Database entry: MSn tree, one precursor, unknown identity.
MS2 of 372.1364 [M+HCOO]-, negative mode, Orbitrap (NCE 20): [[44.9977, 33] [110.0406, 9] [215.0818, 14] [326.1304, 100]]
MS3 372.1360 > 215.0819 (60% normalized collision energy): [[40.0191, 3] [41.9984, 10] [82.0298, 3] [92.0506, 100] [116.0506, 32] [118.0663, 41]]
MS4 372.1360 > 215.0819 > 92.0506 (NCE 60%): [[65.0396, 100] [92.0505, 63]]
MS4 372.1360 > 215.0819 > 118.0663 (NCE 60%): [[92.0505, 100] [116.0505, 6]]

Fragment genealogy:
C19H19FN3O4- -(C7H8FNO2)-> C12H11N2O2- -(C6H5NO2)-> C6H6N-
C19H19FN3O4- -(C7H8FNO2)-> C12H11N2O2- -(C4H3NO2)-> C8H8N-
- What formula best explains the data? C18H18FN3O2
- Proposed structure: c1(NC(=O)NC2CCCN(c3ccccc3)C2=O)cccc(F)c1
